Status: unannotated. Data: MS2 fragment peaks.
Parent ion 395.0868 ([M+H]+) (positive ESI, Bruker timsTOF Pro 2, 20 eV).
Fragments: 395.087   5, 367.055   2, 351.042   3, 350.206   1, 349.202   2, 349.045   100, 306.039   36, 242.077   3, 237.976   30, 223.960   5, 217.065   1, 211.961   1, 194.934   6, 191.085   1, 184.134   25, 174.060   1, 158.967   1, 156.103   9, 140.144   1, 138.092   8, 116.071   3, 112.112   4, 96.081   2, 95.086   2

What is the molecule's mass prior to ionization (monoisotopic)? 394.0788
Elemental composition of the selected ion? C15H24ClN2O4S2+
Q: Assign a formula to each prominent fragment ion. 349.045 C13H18ClN2O3S2+, 306.039 C12H17ClNO2S2+, 237.976 C7H9ClNO2S2+
m/z 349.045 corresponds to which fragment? C13H18ClN2O3S2+
Neutral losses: C2H6O (ethanol) to 349.045
Neutral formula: C15H23ClN2O4S2
What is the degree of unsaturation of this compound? 5
Detected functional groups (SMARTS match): sulfonamide, carbamate, piperidine, thiophene, aryl chloride
Which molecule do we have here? ethyl 4-[1-(5-chloro-4-methylthiophene-2-sulfonamido)ethyl]piperidine-1-carboxylate
Which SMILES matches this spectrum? C(C)OC(=O)N1CCC(C(C)NS(=O)(=O)c2cc(C)c(Cl)s2)CC1
